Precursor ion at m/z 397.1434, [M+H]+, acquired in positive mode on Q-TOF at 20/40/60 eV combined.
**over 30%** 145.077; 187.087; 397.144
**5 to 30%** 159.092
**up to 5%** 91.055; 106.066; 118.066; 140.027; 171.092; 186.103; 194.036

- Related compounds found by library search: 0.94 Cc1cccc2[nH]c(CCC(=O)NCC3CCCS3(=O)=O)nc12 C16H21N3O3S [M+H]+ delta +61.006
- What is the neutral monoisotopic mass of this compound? 396.1353
- what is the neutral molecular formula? C21H21ClN4O2
- Single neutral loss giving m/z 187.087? C10H11ClN2O
- Give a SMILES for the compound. c1ccc(C)c2nc(CCC(=O)NC3CCN(c4cccc(Cl)c4)C3=O)[nH]c12
